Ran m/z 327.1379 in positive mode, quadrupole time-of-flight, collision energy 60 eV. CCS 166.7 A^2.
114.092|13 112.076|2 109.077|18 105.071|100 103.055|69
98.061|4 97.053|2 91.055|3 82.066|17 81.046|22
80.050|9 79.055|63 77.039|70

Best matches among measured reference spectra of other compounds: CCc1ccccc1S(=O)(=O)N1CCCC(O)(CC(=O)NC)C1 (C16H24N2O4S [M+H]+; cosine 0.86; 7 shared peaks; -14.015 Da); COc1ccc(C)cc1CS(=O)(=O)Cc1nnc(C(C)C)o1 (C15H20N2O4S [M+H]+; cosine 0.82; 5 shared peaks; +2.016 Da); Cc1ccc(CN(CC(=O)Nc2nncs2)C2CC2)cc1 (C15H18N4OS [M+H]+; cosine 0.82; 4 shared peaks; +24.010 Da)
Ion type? [M+H]+
Candidate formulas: C14H20FN4O2P (-0.5 ppm), C15H22N2O4S (+1.8 ppm), C14H24ClFO5 (+3.0 ppm), C11H15F5N6 (+8.5 ppm); 53 CHNOPSFCl formulas within 10 ppm
Based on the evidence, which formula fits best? C15H22N2O4S
IHD? 6
Inferred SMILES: C1CN(S(=O)(=O)c2ccccc2CC)C(COC)(C(N)=O)C1
